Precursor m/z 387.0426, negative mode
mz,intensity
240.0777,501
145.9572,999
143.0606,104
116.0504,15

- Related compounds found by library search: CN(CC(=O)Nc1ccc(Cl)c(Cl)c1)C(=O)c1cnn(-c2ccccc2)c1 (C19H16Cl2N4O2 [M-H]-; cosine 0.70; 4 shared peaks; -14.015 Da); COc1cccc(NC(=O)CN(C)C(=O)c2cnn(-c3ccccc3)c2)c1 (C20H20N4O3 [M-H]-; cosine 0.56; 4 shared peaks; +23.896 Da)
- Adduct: [M-H]-
- Assigned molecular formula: C18H14Cl2N4O2
- Peak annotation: 240.0777 C13H10N3O2-, 145.9572 C5H2Cl2N-, 143.0606 C9H7N2-
- Candidate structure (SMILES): C(#N)c1ccc(CN2CCC(NC(=O)c3c(Cl)cncc3Cl)C2=O)cc1
- Instrument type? Bruker timsTOF Pro 2
- Which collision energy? 20 eV
- Collision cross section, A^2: 186.4
